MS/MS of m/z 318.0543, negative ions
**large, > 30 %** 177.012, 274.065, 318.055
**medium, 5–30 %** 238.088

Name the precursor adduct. [M-H]-
Neutral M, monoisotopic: 319.0611
Formulas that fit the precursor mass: C16H14ClNO4 (+1.4 ppm), C15H14NO5P (+1.9 ppm), C11H23Cl2NOS2 (+5.5 ppm), C13H13F3NO3P (+9.6 ppm); 75 CHNOPSFCl formulas within 10 ppm
Formula: C16H14ClNO4
Peak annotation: 274.065 C15H13ClNO2-, 238.088 C15H12NO2-, 177.012 C10H6ClO-
From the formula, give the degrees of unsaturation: 10
2D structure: O=C(O)C1CCCN1C(=O)c1ccc(-c2ccccc2Cl)o1
Which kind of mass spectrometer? Bruker timsTOF Pro 2
Energy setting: 20 eV
CCS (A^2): 172.8
